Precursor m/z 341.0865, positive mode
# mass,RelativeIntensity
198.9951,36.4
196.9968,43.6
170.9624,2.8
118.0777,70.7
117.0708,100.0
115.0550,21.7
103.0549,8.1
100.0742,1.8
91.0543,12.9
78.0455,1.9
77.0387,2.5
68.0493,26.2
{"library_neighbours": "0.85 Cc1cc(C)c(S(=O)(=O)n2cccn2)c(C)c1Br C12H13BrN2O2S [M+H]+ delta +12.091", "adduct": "[M+H]+", "neutral_mass": "340.0786", "formula": "C15H21BrN2O2", "fragments": "196.9968 C9H10Br+; 118.0777 C9H10+; 117.0708 C9H9+", "rdbe": "6", "smiles": "COC1CNC(C(=O)NCc2c(C)cc(Br)cc2C)C1", "instrument": "Bruker timsTOF Pro 2", "collision_energy": "60 eV", "ccs": "177.3"}
